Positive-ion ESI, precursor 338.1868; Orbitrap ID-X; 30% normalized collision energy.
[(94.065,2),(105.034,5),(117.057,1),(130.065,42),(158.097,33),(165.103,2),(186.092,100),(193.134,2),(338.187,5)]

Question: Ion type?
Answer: [M+H]+
Question: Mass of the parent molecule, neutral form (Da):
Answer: 337.1790
Question: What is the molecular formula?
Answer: C20H23N3O2
Question: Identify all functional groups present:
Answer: amide; nitrile; benzene ring
Question: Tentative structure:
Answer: C(#N)C1(C(=O)N(C)CCCc2cc(-c3ccccc3)no2)CCCC1
